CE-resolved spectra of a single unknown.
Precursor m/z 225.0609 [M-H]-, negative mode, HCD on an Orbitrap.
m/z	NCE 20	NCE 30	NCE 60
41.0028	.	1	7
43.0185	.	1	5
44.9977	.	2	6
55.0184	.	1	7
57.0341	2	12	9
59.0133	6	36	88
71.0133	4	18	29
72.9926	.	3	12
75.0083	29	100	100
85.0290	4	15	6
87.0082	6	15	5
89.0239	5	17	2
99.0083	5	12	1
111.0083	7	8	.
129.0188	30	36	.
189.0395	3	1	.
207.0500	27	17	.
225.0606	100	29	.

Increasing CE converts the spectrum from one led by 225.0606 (C7H13O8-) to one led by 75.0083 (C2H3O3-).
Question: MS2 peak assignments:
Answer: 207.0500 C7H11O7-; 129.0188 C5H5O4-; 99.0083 C4H3O3-; 89.0239 C3H5O3-; 87.0082 C3H3O3-; 85.0290 C4H5O2-; 75.0083 C2H3O3-; 72.9926 C2HO3-
Question: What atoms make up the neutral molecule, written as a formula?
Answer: C7H14O8
Question: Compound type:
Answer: Carbohydrates and carbohydrate conjugates
Question: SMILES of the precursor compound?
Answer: O=C(O)C(O)C(O)C(O)C(O)C(O)CO
Question: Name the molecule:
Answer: Glucoheptonic acid
